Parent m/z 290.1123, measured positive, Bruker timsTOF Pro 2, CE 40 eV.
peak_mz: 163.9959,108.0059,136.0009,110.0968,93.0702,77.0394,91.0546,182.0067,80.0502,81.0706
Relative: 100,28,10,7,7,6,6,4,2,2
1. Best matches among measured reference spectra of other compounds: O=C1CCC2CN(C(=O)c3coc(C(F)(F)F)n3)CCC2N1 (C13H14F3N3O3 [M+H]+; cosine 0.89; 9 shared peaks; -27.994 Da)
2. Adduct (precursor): [M+H]+
3. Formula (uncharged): C12H14F3N3O2
4. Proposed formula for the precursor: C12H15F3N3O2+
5. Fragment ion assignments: 163.9959 C5HF3NO2+; 136.0009 C4HF3NO+; 110.0968 C7H12N+; 108.0059 C3HF3N+; 93.0702 C7H9+
6. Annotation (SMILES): NC1CN(C(=O)c2coc(C(F)(F)F)n2)CC12CCC2
